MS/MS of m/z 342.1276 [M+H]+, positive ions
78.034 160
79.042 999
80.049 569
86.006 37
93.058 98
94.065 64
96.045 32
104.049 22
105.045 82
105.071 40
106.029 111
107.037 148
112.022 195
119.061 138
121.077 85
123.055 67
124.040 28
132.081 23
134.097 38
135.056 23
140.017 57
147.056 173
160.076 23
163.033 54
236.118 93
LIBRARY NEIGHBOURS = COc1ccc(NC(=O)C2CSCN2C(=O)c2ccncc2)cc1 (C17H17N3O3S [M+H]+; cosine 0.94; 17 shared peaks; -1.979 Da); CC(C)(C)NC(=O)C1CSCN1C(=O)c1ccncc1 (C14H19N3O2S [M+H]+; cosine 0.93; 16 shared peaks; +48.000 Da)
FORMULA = C18H19N3O2S
PRECURSOR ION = C18H20N3O2S+
SMILES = Cc1cccc(NC(=O)C2CSCN2C(=O)c2ccncc2)c1C
INSTRUMENT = Bruker timsTOF Pro 2
COLLISION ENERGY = 60 eV
CCS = 182.2
